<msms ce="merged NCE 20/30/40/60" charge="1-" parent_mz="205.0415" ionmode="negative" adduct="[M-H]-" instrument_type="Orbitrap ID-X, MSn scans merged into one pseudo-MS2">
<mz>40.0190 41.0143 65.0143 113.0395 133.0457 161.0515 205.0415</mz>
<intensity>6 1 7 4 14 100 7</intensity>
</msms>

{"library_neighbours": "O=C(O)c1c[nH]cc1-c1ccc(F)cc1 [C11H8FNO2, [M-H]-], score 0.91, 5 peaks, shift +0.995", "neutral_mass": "206.0492", "formula": "C10H7FN2O2", "smiles": "O=C(O)c1cn[nH]c1-c1ccc(F)cc1"}
